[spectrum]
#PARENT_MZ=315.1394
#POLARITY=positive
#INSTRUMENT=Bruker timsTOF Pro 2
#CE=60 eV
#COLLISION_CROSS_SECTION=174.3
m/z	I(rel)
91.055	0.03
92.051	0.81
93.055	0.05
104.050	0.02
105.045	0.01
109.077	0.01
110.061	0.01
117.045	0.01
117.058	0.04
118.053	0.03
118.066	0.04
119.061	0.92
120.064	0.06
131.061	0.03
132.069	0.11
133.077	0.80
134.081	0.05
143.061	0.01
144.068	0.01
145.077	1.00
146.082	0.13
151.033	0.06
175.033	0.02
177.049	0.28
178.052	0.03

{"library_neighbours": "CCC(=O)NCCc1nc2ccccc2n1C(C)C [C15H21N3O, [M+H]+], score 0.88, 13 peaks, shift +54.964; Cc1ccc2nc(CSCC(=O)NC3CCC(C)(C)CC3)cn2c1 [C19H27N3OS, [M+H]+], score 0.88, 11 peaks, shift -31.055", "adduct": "[M+H]+", "formula": "C15H18N6S", "fragments": "145.077 C9H9N2+, 133.077 C8H9N2+, 119.061 C7H7N2+", "rdbe": "10", "groups": "thioether, pyridine, imidazole", "smiles": "Cc1cccn2cc(CSc3nnnn3C3CCCC3)nc12"}
